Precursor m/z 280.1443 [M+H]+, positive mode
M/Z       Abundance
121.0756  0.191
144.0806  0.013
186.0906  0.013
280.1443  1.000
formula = C17H17N3O
fragments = 121.0756 C7H9N2+
class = Organoheterocyclic compounds > Indoles and derivatives > N-alkylindoles
smiles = Cn1cc(C(=O)C2CCc3nc[nH]c3C2)c2ccccc21
name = Ramosetron
instrument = Orbitrap ID-X
collision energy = NCE 20%
